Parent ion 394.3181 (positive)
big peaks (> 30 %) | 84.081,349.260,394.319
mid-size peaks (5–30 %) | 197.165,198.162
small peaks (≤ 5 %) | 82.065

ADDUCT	[M+H]+
CANDIDATE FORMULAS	C21H39N5O2 (+1.1 ppm), C18H40FN5O3 (-1.8 ppm), C19H44N3O3P (-3.1 ppm), C20H43NO6 (+4.5 ppm), C18H43N5O2S (-7.4 ppm); 11 CHNOPSFCl formulas within 10 ppm
FORMULA	C21H39N5O2
PRECURSOR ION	C21H40N5O2+
SMILES	CN1CCCC1C(=O)N1CCN(C(=O)NCC2(N(C)C)CCCCCC2)CC1
NAME	N-{[1-(dimethylamino)cycloheptyl]methyl}-4-(1-methylpyrrolidine-2-carbonyl)piperazine-1-carboxamide
INSTRUMENT	Bruker timsTOF Pro 2
COLLISION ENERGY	stepped 20/40/60 eV
CCS	190.7
